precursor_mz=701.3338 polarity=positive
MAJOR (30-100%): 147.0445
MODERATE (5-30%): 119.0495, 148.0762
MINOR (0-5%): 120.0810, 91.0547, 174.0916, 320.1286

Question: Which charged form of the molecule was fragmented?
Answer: [2M+H]+
Question: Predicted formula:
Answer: C21H22N2O3
Question: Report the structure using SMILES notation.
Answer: CNC(=O)c1ccc(CN(C(=O)c2ccc3c(c2)COC3)C2CC2)cc1
Question: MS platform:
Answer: Bruker timsTOF Pro 2
Question: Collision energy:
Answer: 60 eV
Question: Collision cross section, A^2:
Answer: 257.9
